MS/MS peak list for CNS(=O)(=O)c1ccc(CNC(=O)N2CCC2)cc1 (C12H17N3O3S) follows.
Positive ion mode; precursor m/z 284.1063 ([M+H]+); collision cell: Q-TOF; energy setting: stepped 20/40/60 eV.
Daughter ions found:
77.039 7 C6H5+
78.046 5 C6H6+
84.045 20 C4H6NO+
89.039 4 C7H5+
91.055 9 C7H7+
105.058 3 C7H7N+
107.050 6
119.074 7
120.082 100
189.103 39 C11H13N2O+
205.098 42
284.107 49 C12H18N3O3S+
Collision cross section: 170.2
